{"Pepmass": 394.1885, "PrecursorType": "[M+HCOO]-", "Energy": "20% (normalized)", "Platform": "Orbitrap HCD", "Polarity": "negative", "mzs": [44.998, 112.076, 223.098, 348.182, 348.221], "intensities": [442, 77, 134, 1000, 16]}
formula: C20H23N5O
neutral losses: CH2O2 (formic acid from the adduct) to 348.182
groups: amide, benzene ring, imidazole
smiles: n1ccn2c(NCCC(=O)NCC3CC3)c(-c3ccc(C)cc3)nc2c1
name: N-(CYCLOPROPYLMETHYL)-3-{[2-(4-METHYLPHENYL)IMIDAZO[1,2-A]PYRAZIN-3-YL]AMINO}PROPANAMIDE
